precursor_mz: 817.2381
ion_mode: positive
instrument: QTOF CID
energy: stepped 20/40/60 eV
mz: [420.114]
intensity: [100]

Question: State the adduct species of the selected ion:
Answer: [2M+Na]+
Question: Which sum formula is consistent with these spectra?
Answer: C18H18F3N3O4
